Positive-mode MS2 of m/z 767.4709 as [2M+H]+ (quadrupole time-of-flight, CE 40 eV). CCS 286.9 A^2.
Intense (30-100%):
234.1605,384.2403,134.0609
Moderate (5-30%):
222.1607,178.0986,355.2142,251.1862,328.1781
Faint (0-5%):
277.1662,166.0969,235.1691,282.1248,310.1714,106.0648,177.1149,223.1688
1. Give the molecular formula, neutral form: C21H29N5O2
2. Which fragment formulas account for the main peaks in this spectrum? 384.2403 C21H30N5O2+, 234.1605 C13H20N3O+, 222.1607 C12H20N3O+, 178.0986 C9H12N3O+, 134.0609 C8H8NO+
3. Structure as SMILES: Cn1cc(C2C(CNC(=O)c3cc[nH]c3C3CC3)CC(=O)N2C(C)(C)C)cn1
